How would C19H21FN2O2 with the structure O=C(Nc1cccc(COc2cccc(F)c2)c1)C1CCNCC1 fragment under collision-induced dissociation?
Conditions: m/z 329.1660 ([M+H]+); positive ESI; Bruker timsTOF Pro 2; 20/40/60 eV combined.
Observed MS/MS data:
329.1667:55 140.0536:8 112.0764:100 94.0657:14 93.0578:2 84.0811:38 82.0653:3 77.0388:3
CCS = 177.4
